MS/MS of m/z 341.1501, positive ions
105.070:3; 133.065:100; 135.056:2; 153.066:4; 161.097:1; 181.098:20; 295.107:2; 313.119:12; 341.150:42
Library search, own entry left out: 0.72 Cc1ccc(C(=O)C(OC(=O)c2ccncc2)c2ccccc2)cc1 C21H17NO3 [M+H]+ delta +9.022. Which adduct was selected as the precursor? [M+H]+. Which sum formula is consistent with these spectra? C19H20N2O4. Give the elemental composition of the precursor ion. C19H21N2O4+. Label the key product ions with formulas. 313.119 C17H17N2O4+, 181.098 C9H13N2O2+, 133.065 C9H9O+. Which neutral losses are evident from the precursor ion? C2H4 (ethylene) to 313.119. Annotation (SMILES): CCOC(=O)Nc1ccc(NC(=O)C2CCOc3ccccc32)cc1. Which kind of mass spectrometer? Bruker timsTOF Pro 2. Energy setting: 20 eV. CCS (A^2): 188.2.
